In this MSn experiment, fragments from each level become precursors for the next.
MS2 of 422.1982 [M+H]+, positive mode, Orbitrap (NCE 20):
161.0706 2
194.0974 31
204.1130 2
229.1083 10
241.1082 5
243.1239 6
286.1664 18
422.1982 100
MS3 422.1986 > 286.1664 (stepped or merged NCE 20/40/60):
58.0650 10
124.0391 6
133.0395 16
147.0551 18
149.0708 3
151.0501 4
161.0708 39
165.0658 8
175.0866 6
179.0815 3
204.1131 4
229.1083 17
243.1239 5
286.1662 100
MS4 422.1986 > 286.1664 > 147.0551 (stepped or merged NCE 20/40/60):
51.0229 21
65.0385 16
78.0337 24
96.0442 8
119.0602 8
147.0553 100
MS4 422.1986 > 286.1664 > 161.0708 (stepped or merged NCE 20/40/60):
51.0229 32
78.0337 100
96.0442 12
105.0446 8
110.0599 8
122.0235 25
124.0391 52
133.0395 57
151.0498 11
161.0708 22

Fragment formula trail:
C23H25FN5O2+ -(C8H5FO)-> C15H20N5O+
formula	C23H24FN5O2
name	1-{4-[3-(3-CYCLOPROPYL-1,2,4-OXADIAZOL-5-YL)PYRIDIN-2-YL]-1,4-DIAZEPAN-1-YL}-2-(4-FLUOROPHENYL)ETHAN-1-ONE
smiles	c1(F)ccc(CC(=O)N2CCCN(c3ncccc3-c3nc(C4CC4)no3)CC2)cc1
